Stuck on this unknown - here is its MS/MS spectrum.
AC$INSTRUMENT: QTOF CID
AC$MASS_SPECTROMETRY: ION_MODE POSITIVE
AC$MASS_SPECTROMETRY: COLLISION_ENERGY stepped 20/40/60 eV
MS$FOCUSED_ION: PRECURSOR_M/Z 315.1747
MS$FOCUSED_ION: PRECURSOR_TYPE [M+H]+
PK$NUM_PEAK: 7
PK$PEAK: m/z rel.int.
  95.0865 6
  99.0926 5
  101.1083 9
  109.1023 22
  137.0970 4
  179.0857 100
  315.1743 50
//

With [M+H]+ as the ion type, we get M = 315.1747 - 1.0073 = 314.1674.
formula_candidates=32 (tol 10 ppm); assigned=C15H26N2O3S; error=+3.2 ppm; rdbe=4
Fragment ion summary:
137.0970 C9H13O+, loss of C6H14N2O2S
109.1023 C8H13+, loss of C7H14N2O3S
101.1083 C5H13N2+, loss of C10H14O3S
99.0926 C5H11N2+, loss of C10H16O3S
95.0865 C7H11+, loss of C8H16N2O3S
The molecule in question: 2-{bicyclo[2.2.1]heptan-2-yl}-1-(4-methanesulfonyl-1,4-diazepan-1-yl)ethan-1-one (C15H26N2O3S), SMILES CS(=O)(=O)N1CCCN(C(=O)CC2CC3CCC2C3)CC1.
